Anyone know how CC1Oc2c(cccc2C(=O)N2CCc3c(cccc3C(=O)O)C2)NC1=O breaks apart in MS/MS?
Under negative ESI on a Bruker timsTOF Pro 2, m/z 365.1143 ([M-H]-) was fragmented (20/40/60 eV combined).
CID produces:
[mz 144.0454 abundance 4 ann C9H6NO- / mz 160.0407 abundance 100 ann C9H6NO2- / mz 162.0563 abundance 4 ann C9H8NO2- / mz 249.1029 abundance 8 ann C16H13N2O- / mz 303.1134 abundance 4 ann C19H15N2O2- / mz 306.0999 abundance 7 ann C18H14N2O3- / mz 321.1240 abundance 23 ann C19H17N2O3- / mz 365.1135 abundance 82 ann C20H17N2O5-]
